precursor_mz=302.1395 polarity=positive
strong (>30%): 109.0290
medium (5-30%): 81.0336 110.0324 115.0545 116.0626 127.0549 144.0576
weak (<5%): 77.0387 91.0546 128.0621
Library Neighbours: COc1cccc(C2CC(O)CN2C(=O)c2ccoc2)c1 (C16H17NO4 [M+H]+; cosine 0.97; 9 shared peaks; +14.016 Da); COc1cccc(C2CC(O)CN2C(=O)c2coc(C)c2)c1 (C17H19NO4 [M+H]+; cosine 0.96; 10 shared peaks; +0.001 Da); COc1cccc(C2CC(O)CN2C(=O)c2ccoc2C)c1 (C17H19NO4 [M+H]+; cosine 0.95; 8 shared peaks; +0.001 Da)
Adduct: [M+H]+
Candidate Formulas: C12H22F3NO2S (-0.4 ppm), C10H16F5N5 (-1.2 ppm), C17H19NO4 (+2.7 ppm), C10H16FN7O3 (+7.8 ppm); 31 CHNOPSFCl formulas within 10 ppm
Formula: C17H19NO4
Fragments: 144.0576 C10H8O+; 116.0626 C9H8+; 109.0290 C6H5O2+
Smiles: COc1cccc(C2CC(O)CN2C(=O)c2occc2C)c1
Name: 5-(3-methoxyphenyl)-1-(3-methylfuran-2-carbonyl)pyrrolidin-3-ol
Instrument: Bruker timsTOF Pro 2
Collision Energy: 60 eV
Ccs: 169.2
